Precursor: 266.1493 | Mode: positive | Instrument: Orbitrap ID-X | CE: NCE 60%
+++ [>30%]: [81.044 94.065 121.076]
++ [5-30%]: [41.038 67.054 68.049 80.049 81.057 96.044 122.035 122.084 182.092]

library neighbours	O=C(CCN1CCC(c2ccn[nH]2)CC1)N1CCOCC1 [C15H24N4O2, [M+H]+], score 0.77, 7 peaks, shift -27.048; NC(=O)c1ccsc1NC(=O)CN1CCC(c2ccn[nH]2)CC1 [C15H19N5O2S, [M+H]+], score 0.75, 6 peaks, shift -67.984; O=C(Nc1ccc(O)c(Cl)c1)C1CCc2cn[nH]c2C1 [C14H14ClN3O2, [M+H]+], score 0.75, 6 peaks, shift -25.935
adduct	[M+H]+
candidate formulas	C11H21F2N3S (-1.5 ppm), C13H19N3O3 (-2.3 ppm), C13H22ClF2N (+4.3 ppm); 5 CHNOPSFCl formulas within 5 ppm
formula	C13H19N3O3
smiles	c1cnn2c1C(C(=O)NOC1CCCCO1)CCC2
